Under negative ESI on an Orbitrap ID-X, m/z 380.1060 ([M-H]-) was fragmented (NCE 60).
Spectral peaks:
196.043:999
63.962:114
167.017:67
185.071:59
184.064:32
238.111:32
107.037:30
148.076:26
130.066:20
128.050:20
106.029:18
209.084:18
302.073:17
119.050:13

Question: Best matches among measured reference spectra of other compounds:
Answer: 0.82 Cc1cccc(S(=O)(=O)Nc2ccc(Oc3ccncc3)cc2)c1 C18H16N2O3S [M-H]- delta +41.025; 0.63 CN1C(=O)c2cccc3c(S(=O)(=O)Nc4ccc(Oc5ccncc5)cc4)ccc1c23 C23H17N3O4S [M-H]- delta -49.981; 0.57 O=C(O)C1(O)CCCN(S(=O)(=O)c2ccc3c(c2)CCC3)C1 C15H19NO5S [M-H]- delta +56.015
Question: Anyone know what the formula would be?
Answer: C20H19N3O3S
Question: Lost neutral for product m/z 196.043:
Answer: C11H8N2O
Question: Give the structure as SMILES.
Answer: c1(NS(=O)(=O)c2ccc3c(c2)CNCC3)ccc(Oc2cccnc2)cc1
